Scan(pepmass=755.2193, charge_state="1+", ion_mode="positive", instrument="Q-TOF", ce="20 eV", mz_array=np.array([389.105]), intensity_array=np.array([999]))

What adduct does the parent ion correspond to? [2M+Na]+. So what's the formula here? C19H18N4O2S.
